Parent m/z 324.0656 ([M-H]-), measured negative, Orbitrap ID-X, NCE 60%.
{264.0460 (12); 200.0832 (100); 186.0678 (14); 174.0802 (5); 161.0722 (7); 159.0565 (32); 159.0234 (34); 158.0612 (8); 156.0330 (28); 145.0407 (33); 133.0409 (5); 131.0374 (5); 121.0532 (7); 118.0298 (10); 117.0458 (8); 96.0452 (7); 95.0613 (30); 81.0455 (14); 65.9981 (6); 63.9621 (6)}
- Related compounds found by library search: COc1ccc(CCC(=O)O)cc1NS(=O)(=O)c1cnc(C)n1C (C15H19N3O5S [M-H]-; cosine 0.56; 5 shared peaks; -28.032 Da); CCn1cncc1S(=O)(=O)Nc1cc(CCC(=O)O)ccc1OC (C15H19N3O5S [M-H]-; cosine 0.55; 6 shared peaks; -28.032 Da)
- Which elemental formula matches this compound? C13H15N3O5S
- Which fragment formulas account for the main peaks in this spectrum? 264.0460 C11H10N3O3S-, 159.0234 C5H7N2O2S-, 131.0374 C8H5NO-, 121.0532 C7H7NO-, 118.0298 C7H4NO-, 95.0613 C5H7N2-, 81.0455 C4H5N2-, 63.9621 O2S-
- Which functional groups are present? carboxylic acid; methoxy; aniline nitrogen; sulfonamide; benzene ring; pyrazole
- Output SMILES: COc1ccc(C(=O)O)c(NS(=O)(=O)c2cn(C)nc2C)c1
- Common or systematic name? 2-(1,3-dimethyl-1H-pyrazole-4-sulfonamido)-4-methoxybenzoic acid
